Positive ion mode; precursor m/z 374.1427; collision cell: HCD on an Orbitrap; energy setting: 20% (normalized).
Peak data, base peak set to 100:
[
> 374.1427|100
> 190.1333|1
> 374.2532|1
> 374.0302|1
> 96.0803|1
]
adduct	[M+H]+
neutral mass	373.1357
formula	C20H21ClFN3O
precursor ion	C20H22ClFN3O+
rdbe	11
smiles	O=C(CCc1ccc(F)c(Cl)c1)N1CCC2CN(c3ccccn3)CC21
